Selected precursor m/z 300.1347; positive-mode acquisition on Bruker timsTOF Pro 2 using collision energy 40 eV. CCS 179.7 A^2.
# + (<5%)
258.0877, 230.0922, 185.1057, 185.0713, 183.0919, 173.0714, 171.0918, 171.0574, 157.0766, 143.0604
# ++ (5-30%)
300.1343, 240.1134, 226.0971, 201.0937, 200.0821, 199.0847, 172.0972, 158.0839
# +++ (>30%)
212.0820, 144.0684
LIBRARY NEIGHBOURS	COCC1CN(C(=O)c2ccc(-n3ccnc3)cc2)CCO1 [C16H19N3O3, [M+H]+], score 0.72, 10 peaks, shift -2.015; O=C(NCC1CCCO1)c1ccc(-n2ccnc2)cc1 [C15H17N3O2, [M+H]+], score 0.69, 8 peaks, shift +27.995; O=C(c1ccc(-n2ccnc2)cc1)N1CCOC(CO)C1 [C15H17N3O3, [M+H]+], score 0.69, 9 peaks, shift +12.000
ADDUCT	[M+H]+
CANDIDATE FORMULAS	C16H17N3O3 (+1.4 ppm), C14H19F2N3S (+2.2 ppm), C10H18N7O2P (+4.9 ppm); 32 CHNOPSFCl formulas within 10 ppm
FORMULA	C16H17N3O3
SMILES	COC(=O)CN(C(=O)c1ccc(-n2ccnc2)cc1)C1CC1
